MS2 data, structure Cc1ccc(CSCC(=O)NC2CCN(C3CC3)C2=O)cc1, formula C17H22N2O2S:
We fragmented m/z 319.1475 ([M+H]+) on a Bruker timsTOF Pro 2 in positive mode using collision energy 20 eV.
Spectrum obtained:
105.070 999 C8H9+
141.103 744 C7H13N2O+
215.086 29
301.138 81 C17H21N2OS+
319.149 341 C17H23N2O2S+
